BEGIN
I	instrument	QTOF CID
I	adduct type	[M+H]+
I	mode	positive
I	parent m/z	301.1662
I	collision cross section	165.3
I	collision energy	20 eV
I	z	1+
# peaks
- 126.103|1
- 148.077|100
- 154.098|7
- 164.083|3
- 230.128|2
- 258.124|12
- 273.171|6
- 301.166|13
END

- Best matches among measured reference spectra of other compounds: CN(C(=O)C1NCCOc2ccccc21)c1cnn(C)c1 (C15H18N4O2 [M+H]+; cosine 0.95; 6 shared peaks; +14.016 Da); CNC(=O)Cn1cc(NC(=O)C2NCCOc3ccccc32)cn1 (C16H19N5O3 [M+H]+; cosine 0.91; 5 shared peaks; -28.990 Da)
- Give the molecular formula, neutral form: C16H20N4O2
- 2D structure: CCN(C(=O)C1NCCOc2ccccc21)c1cnn(C)c1
